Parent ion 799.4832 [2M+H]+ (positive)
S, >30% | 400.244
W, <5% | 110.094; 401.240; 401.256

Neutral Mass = 399.2383
Formula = C20H29N7O2
Precursor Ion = C40H59N14O4+
Groups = urea; pyridine; pyrrolidine
Smiles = CN(C)c1ccc(CCNC(=O)N2CCC(C3CC3)C2c2n[nH]c(=O)n2C)cn1
Instrument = Bruker timsTOF Pro 2
Collision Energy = 40 eV
